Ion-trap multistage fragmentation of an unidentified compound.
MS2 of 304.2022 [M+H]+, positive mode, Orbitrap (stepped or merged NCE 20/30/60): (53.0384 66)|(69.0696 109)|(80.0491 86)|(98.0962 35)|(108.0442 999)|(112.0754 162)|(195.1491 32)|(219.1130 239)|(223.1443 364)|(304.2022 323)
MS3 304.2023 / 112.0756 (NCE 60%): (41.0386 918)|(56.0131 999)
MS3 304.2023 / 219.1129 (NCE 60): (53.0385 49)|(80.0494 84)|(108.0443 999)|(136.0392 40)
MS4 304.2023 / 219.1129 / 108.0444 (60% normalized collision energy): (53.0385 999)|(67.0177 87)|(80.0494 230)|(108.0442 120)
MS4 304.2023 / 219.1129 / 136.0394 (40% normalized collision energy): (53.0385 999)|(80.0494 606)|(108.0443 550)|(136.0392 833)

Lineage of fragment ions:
C17H26N3O2+, minus C11H16N2O gives C6H10NO+
C17H26N3O2+, minus C5H11N gives C12H15N2O2+, minus C6H9NO gives C6H6NO+
C17H26N3O2+, minus C5H11N gives C12H15N2O2+, minus C5H9N gives C7H6NO2+
Formula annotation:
C17H25N3O2
SMILES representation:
Cn1cccc1C(=O)N1CCC(C(=O)N2CCCCC2)CC1
